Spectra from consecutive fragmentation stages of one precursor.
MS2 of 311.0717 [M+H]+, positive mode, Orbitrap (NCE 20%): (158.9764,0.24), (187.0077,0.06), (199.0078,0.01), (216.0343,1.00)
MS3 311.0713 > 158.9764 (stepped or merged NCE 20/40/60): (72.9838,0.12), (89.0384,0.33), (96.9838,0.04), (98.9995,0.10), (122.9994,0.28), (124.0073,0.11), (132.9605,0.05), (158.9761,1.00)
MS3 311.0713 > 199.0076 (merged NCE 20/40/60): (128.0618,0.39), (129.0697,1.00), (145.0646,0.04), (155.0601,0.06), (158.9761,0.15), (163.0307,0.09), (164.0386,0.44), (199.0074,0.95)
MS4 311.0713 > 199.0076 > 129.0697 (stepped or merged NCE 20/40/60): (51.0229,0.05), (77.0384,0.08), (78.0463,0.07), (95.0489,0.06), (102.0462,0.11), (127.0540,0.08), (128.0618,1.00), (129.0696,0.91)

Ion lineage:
C15H17Cl2N2O+ -(C8H12N2O)-> C7H5Cl2+
C15H17Cl2N2O+ -(C5H8N2O)-> C10H9Cl2+
FORMULA: C15H16Cl2N2O
SMILES: CC(CNCc1ccc(Cl)c(Cl)c1)Oc1ccccn1
